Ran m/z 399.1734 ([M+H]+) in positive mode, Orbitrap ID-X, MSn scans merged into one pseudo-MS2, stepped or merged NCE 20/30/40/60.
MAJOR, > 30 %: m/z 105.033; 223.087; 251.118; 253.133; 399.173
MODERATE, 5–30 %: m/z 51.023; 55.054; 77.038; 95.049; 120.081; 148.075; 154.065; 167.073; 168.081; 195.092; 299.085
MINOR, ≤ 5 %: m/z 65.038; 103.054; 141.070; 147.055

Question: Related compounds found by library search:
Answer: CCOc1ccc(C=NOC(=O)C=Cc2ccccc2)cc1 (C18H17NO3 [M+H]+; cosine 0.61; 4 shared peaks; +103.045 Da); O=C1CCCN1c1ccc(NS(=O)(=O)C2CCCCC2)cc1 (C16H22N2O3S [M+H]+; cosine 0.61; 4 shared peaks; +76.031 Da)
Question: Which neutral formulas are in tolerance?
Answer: C14H22N8O6 (-0.3 ppm), C14H27F5N2O3S (-0.3 ppm), C22H26N2O3S (-0.7 ppm), C17H26F4N2O2S (+2.5 ppm); 60 CHNOPSFCl formulas within 5 ppm
Question: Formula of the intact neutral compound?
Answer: C22H26N2O3S
Question: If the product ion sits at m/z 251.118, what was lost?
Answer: C6H12O2S
Question: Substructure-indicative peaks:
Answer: 105.033 = benzoyl; 77.038 = phenyl
Question: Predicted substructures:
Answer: amide, aniline nitrogen, sulfonamide, benzene ring
Question: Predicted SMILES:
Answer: O=C(c1ccccc1)N1CCCc2ccc(NS(=O)(=O)C3CCCCC3)cc21
